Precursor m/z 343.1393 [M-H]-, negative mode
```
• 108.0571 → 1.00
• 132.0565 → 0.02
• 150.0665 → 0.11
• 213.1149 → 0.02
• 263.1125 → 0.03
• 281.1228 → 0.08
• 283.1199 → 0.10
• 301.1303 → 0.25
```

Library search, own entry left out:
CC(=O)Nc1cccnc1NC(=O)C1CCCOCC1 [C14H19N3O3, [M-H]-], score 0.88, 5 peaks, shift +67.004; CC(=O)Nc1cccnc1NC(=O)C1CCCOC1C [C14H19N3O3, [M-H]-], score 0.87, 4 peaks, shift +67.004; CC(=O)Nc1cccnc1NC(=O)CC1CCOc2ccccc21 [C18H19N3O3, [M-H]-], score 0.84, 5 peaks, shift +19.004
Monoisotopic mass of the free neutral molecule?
344.1460
Formula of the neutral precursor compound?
C15H19F3N4O2
Precursor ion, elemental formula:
C15H18F3N4O2-
Note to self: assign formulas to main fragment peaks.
301.1303 C13H16F3N4O-, 283.1199 C15H15N4O2-, 150.0665 C7H8N3O-, 108.0571 C5H6N3-
Which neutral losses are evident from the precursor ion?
C2H2O (ketene) to 301.1303
IHD?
7
What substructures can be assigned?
amide, tertiary amine, pyridine, piperidine, trifluoromethyl
Connectivity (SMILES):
C(N1CCC(C(=O)Nc2ncccc2NC(C)=O)CC1)C(F)(F)F
MS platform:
Bruker timsTOF Pro 2
CE:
40 eV
CCS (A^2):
180.1
